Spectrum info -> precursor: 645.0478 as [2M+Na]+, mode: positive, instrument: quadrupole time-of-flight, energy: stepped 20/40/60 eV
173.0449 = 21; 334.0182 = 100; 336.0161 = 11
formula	C13H13NO4S2
fragments	334.0182 C13H13NNaO4S2+
name	3-methyl-2-(5-methylthiophene-2-sulfonamido)benzoic acid
smiles	Cc1ccc(S(=O)(=O)Nc2c(C)cccc2C(=O)O)s1
